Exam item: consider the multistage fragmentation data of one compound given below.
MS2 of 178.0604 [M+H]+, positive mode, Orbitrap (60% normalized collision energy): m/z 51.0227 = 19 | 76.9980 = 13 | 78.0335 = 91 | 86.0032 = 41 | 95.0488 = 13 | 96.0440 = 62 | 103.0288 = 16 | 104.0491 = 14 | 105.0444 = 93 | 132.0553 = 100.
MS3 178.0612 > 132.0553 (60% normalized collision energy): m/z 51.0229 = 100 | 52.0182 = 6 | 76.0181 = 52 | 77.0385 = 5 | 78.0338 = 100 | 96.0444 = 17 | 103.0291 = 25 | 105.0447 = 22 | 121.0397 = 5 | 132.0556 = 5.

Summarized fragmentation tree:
C8H8N3O2+ -(CH2O2)-> C7H6N3+
formula	C8H7N3O2
smiles	n1(CC(=O)O)ncc2cccnc21
